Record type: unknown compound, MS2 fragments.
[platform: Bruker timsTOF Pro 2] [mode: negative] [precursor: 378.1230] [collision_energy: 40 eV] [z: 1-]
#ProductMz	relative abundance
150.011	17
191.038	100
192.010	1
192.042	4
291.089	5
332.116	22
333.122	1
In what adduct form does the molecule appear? [M+HCOO]-
So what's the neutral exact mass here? 333.1244
Elemental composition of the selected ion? C18H21ClN3O4-
Identify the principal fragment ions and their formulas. 332.116 C17H19ClN3O2-, 291.089 C15H16ClN2O2-, 191.038 C10H8ClN2-
Peak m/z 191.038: C10H8ClN2-
Observed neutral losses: CH2O2 (formic acid from the adduct) to 332.116
Top-ranked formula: C17H20ClN3O2
What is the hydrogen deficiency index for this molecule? 9
Which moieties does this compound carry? amide, benzene ring, pyrazole, aryl chloride
Predicted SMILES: Cc1nn(-c2ccc(Cl)cc2)cc1C(=O)NC1(C)CCOCC1
Which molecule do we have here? 1-(4-chlorophenyl)-3-methyl-N-(4-methyloxan-4-yl)-1H-pyrazole-4-carboxamide
